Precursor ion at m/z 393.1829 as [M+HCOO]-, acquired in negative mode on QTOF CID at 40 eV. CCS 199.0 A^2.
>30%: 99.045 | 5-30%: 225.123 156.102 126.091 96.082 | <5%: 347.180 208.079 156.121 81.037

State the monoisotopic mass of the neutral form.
348.1849
Which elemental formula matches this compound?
C19H25FN2O3
Which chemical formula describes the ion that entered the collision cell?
C20H26FN2O5-
Resolved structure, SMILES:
CC1OCCC12CN(C(=O)NC1CC(c3cccc(F)c3)C1)CCO2
